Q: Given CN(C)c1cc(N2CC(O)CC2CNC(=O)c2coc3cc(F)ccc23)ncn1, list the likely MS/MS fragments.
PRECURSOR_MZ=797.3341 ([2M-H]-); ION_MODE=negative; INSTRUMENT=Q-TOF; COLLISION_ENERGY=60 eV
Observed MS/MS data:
1) 135.0246 ... 61 C8H4FO-
2) 179.0950 ... 22
3) 380.1532 ... 18 C20H19FN5O2-
4) 398.1629 ... 100 C20H21FN5O3-
